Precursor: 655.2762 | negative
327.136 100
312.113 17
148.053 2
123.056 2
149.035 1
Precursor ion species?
[2M-H]-
What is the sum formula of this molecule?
C18H20N2O4
Assign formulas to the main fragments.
327.136 C18H19N2O4-
Best-matching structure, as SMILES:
COc1ccc(OC)c(C2CC2C(=O)NCc2cc(=O)cc[nH]2)c1
Title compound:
2-(2,5-dimethoxyphenyl)-N-[(4-oxo-1,4-dihydropyridin-2-yl)methyl]cyclopropane-1-carboxamide
Which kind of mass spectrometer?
Bruker timsTOF Pro 2
Energy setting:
20/40/60 eV combined
CCS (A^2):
250.6
